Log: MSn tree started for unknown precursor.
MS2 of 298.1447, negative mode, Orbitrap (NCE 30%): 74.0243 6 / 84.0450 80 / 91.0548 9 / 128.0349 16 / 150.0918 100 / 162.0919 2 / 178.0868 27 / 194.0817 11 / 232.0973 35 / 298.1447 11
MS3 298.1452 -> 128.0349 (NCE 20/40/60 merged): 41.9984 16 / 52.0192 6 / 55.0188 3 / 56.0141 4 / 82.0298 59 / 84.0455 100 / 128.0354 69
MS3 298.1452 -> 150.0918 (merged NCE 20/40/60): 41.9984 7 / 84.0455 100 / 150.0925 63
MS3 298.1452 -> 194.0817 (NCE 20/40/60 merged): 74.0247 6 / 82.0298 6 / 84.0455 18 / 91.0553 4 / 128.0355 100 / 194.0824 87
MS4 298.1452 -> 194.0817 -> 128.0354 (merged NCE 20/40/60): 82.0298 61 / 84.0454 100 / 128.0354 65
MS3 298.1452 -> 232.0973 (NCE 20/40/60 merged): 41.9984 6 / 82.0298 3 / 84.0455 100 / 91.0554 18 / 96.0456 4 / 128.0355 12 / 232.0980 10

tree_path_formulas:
C18H20NO3- -(C13H14)-> C5H6NO3-
C18H20NO3- -(C9H8O2)-> C9H12NO-
C18H20NO3- -(C8H8)-> C10H12NO3- -(C5H6)-> C5H6NO3-
C18H20NO3- -(C5H6)-> C13H14NO3-
- Ion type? [M-H]-
- Which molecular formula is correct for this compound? C18H21NO3
- 2D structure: O=C(O)CN(CCc1ccccc1)C(=O)C1CC2C=CC1C2
